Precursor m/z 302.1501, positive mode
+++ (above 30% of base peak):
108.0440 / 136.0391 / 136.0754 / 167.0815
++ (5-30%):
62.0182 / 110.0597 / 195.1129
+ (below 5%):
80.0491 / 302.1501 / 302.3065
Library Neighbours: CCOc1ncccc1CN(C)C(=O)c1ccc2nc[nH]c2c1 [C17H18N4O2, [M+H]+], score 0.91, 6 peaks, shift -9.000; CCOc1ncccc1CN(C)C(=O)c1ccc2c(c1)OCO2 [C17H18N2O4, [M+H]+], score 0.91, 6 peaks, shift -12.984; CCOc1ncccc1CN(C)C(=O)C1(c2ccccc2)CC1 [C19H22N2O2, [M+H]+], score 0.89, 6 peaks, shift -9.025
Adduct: [M+H]+
Candidate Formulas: C16H19N3O3 (+0.6 ppm), C13H23ClF3NO (+2.6 ppm), C8H23N5O5S (+2.8 ppm); 16 CHNOPSFCl formulas within 5 ppm
Formula: C16H19N3O3
Rdbe: 9
Smiles: CCOc1ncccc1CN(C)C(=O)c1ccc(OC)nc1
Name: N-[(2-ETHOXYPYRIDIN-3-YL)METHYL]-6-METHOXY-N-METHYLPYRIDINE-3-CARBOXAMIDE
Instrument: Orbitrap ID-X
Collision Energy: NCE 30
